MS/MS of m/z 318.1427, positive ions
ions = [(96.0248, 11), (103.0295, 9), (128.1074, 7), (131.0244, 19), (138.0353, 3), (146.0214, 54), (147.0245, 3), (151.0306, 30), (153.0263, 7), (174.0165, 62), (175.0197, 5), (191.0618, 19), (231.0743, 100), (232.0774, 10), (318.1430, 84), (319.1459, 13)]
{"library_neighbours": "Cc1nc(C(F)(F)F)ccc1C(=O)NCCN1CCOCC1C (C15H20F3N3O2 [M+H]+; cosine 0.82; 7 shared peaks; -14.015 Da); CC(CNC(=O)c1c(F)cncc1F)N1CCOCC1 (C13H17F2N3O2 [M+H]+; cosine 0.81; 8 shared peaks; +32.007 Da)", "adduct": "[M+H]+", "candidate_formulas": "C14H18F3N3O2 (+1.0 ppm), C20H16FN3 (+8.2 ppm), C9H19N9O2S (-8.9 ppm); 39 CHNOPSFCl formulas within 10 ppm", "formula": "C14H18F3N3O2", "fragments": "231.0743 C10H10F3N2O+, 191.0618 C10H8FN2O+, 174.0165 C7H3F3NO+, 153.0263 C7H3F2N2+, 151.0306 C7H4FN2O+, 146.0214 C6H3F3N+, 128.1074 C7H14NO+, 103.0295 C6H3N2+", "name": "N-[1-(morpholin-4-yl)propan-2-yl]-2-(trifluoromethyl)pyridine-3-carboxamide", "smiles": "C1COCCN1CC(C)NC(=O)c1cccnc1C(F)(F)F", "instrument": "Bruker timsTOF Pro 2", "collision_energy": "stepped 20/40/60 eV", "ccs": "165.0"}
